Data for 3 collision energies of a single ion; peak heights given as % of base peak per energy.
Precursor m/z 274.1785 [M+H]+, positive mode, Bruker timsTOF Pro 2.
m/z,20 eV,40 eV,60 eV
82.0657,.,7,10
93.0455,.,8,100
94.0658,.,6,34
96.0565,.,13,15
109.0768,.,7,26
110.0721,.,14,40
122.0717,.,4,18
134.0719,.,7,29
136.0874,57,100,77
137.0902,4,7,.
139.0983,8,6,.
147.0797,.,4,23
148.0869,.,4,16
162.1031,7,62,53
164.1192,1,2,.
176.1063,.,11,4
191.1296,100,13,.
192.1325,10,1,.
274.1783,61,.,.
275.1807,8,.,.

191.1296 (C10H15N4+) is most intense at low collision energy but is overtaken by 93.0455 (C5H5N2+) at high collision energy.
Q: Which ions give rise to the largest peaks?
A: 191.1296 C10H15N4+, 176.1063 C9H12N4+, 162.1031 C9H12N3+, 148.0869 C8H10N3+, 147.0797 C8H9N3+, 136.0874 C7H10N3+, 134.0719 C7H8N3+, 122.0717 C6H8N3+
Q: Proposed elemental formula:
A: C13H19N7
Q: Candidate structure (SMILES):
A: Cc1cnc(N2CCN(Cc3n[nH]c(C)n3)CC2)nc1
Q: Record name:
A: 5-methyl-2-{4-[(5-methyl-1H-1,2,4-triazol-3-yl)methyl]piperazin-1-yl}pyrimidine
